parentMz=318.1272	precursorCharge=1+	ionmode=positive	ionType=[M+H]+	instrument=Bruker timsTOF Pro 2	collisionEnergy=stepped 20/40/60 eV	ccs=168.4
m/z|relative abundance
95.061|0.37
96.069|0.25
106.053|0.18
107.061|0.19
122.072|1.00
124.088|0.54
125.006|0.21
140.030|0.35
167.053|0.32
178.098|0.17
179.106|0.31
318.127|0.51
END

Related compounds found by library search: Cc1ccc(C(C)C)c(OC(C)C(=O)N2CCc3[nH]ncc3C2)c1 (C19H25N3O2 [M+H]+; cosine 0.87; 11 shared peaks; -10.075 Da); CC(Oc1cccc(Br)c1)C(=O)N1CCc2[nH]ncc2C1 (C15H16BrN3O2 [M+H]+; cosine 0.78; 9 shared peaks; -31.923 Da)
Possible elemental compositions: C16H19N3O2S (+0.4 ppm), C15H24ClNO2S (-5.4 ppm), C8H24ClN7S2 (-7.5 ppm); 49 CHNOPSFCl formulas within 10 ppm
What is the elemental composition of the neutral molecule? C16H19N3O2S
Annotate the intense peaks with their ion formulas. 124.088 C6H10N3+, 122.072 C6H8N3+, 95.061 C5H7N2+
Precursor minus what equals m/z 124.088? C10H10O2S
Best-matching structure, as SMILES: CSc1ccc(OC(C)C(=O)N2CCc3[nH]ncc3C2)cc1
